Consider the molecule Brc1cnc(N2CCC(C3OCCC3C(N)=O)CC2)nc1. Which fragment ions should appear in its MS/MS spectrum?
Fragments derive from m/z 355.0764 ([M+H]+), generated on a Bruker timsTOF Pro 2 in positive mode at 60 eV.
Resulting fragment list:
[77.0388, 110] [C6H5+]
[79.0542, 107] [C6H7+]
[81.0697, 78] [C6H9+]
[91.0548, 190] [C7H7+]
[107.0482, 366] [C7H7O+]
[156.9408, 192] [C4H2BrN2+]
[158.9556, 153] [C4H4BrN2+]
[185.9668, 999] [C5H5BrN3+]
